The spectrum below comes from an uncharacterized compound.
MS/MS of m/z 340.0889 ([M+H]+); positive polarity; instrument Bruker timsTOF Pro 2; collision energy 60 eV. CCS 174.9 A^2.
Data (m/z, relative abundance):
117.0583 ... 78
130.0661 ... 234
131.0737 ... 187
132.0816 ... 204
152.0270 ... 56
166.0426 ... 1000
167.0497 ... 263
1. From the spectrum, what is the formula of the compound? C15H18ClN3O2S
2. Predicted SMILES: CC(C)n1cnc(S(=O)(=O)N2CCCc3cccc(Cl)c32)c1
